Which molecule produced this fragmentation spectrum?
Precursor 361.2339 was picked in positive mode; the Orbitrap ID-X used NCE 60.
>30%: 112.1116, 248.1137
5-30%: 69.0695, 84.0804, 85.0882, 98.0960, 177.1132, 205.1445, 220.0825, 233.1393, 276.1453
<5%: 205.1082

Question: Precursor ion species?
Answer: [M+H]+
Question: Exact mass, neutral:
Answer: 360.2274
Question: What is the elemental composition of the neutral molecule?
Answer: C18H28N6O2
Question: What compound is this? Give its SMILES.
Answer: Cn1c(=O)[nH]c(=O)c2c1nc(N1CCCCC1)n2CCN1CCCCC1
